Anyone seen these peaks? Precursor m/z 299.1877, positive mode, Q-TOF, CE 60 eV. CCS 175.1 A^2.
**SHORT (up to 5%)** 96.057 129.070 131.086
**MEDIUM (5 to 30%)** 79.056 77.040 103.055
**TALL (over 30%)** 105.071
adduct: [M+H]+
formula: C17H22N4O
smiles: Cc1cccc(C2(C(=O)NC(C)c3nc[nH]n3)CCCC2)c1
